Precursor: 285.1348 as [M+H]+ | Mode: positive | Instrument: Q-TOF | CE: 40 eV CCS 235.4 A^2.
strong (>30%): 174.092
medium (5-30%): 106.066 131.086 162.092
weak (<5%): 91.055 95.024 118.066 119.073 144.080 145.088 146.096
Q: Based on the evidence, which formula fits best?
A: C15H16N4O2
Q: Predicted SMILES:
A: O=C(NCc1ccc(N2CCCC2=O)cc1)c1cc[nH]n1
